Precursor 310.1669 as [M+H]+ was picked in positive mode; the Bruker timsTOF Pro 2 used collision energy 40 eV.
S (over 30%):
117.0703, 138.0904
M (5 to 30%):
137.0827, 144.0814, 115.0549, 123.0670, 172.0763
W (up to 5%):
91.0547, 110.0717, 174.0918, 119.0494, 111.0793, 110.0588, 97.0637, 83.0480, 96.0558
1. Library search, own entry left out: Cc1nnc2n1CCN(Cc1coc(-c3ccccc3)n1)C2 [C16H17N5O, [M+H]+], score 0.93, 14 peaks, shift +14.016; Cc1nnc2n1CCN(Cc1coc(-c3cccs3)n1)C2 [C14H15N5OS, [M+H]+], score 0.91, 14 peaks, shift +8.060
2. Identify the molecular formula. C17H19N5O
3. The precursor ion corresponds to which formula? C17H20N5O+
4. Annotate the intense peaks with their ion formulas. 174.0918 C11H12NO+, 172.0763 C11H10NO+, 144.0814 C10H10N+, 137.0827 C6H9N4+, 123.0670 C5H7N4+, 110.0717 C5H8N3+, 91.0547 C7H7+
5. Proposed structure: c1(C)nnc2n1CCN(Cc1coc(-c3ccc(C)cc3)n1)C2
